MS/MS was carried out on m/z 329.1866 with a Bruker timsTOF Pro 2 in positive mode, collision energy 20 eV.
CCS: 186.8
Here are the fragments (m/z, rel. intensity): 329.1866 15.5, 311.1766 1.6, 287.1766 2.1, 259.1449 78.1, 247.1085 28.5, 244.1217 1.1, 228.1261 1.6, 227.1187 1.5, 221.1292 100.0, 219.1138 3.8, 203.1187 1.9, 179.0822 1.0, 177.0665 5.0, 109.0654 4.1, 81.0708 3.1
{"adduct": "[M+H-H2O]+", "formula": "C19H26N2O4", "name": "2-(1-hydroxycyclopentyl)-N-(3,3,5-trimethyl-4-oxo-2,3,4,5-tetrahydro-1,5-benzoxazepin-7-yl)acetamide", "smiles": "CN1C(=O)C(C)(C)COc2ccc(NC(=O)CC3(O)CCCC3)cc21"}
